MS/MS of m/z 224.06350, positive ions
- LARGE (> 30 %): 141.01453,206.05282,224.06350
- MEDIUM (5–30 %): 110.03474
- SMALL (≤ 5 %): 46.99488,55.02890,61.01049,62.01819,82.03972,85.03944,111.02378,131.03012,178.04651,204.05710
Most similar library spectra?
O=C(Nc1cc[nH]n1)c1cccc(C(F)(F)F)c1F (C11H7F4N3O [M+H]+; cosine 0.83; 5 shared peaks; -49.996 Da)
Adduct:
[M+H]+
Mass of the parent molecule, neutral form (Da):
223.0557
Possible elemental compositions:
C12H11ClFN (-0.8 ppm), C10H7F2N3O (+2.3 ppm), C7H8F3N3O2 (-2.9 ppm); 4 CHNOPSFCl formulas within 5 ppm
Empirical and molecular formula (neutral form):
C10H7F2N3O
Fragment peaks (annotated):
206.05282 C10H6F2N3+, 141.01453 C7H3F2O+, 110.03474 C4H4N3O+
Functional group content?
amide, benzene ring, pyrazole, aryl fluoride
Compound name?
CRAC intermediate 1
What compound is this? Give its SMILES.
O=C(Nc1ccn[nH]1)c1c(F)cccc1F
Instrument:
Orbitrap ID-X
Collision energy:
stepped or merged NCE 20/30/60
